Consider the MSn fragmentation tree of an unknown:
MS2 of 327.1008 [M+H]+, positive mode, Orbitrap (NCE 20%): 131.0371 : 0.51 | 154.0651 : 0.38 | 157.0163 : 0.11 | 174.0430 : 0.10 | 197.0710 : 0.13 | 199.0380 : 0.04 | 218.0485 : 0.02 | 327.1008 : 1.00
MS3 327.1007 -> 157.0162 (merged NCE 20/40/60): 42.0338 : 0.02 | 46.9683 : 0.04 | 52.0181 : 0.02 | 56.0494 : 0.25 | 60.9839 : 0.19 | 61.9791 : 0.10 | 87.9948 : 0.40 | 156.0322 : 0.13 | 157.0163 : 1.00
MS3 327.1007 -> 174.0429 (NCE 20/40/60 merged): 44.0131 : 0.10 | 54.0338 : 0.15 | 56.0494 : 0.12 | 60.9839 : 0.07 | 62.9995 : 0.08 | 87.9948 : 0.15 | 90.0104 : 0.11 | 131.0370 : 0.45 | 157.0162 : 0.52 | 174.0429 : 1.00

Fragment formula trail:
C17H16ClN4O+ -(C11H10N2)-> C6H6ClN2O+
C17H16ClN4O+ -(C11H7N)-> C6H9ClN3O+
{"formula": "C17H15ClN4O", "smiles": "c1cccc2cccc(C=NNC(=O)c3c(Cl)c(C)nn3C)c12"}
